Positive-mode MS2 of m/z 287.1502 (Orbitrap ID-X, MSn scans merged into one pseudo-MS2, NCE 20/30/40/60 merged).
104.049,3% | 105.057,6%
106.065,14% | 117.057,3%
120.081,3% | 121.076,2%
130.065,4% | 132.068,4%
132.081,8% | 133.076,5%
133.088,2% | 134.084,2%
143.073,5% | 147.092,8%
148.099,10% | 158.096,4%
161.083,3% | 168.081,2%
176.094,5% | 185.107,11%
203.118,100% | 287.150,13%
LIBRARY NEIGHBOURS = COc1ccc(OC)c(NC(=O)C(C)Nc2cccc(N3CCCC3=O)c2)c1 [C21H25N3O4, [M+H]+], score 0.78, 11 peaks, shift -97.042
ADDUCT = [M+H]+
FORMULA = C15H18N4O2
PRECURSOR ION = C15H19N4O2+
SMILES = Cc1noc(C(C)Nc2ccc3c(c2)CCCC(=O)N3)n1
